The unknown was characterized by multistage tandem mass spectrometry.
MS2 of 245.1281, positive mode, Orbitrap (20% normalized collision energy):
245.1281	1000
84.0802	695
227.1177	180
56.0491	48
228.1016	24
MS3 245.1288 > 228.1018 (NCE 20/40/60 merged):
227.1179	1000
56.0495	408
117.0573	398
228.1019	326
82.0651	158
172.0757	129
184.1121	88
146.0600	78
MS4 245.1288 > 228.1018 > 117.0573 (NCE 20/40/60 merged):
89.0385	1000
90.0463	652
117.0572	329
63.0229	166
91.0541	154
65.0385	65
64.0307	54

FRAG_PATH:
C14H17N2O2+ -(H3N)-> C14H14NO2+ -(C6H7O2)-> C8H7N+
{"adduct": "[M+H]+", "formula": "C14H16N2O2", "smiles": "O=C(O)c1ccc2[nH]cc(C3CCNCC3)c2c1"}
